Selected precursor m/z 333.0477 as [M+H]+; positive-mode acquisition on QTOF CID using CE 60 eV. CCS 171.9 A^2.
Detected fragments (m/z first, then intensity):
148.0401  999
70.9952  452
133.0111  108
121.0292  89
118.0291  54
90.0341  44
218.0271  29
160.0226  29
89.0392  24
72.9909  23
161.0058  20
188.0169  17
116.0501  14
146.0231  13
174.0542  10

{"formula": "C14H12N4O2S2", "smiles": "Cn1cnnc1SCc1csc(-c2ccc3c(c2)OCO3)n1"}
